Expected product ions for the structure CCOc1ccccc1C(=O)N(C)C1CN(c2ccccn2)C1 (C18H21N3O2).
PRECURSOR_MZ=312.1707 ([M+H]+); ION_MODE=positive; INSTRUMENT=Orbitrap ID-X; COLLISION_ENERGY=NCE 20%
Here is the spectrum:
133.0757 <294> [C8H9N2+] | 149.0594 <105> [C9H9O2+] | 162.0910 <28> [C10H12NO+] | 312.1704 <999> [C18H22N3O2+]
